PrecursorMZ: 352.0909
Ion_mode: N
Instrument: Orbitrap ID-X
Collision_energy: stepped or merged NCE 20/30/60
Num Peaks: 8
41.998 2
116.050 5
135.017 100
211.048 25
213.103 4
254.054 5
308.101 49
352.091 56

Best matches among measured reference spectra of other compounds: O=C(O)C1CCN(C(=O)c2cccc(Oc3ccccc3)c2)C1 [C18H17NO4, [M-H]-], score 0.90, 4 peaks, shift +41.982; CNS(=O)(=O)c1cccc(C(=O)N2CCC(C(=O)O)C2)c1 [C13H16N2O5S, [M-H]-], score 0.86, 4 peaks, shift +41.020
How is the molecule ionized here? [M-H]-
MolecularFormula: C16H14F3N3O3
Neutral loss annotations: CO2 (carbon dioxide) to 308.101
Annotated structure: O=C(O)C1CCN(C(=O)c2cccc(-n3ccc(C(F)(F)F)n3)c2)C1
